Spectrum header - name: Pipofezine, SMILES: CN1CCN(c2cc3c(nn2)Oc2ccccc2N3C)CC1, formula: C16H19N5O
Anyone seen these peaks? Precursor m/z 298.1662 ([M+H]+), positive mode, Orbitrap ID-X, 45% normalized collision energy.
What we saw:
84.0804 29
226.0853 57
227.0919 6
241.1086 100
252.1016 14
267.1247 19
